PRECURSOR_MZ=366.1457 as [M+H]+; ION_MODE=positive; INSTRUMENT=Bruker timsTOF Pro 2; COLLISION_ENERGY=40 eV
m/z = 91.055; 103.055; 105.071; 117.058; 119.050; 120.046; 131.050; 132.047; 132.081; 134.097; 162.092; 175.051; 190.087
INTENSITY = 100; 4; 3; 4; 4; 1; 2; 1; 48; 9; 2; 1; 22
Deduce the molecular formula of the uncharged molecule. C20H19N3O4. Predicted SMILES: C1(=O)COC(c2nc(-c3ccccc3OC)no2)C(c2ccccc2)N1C.
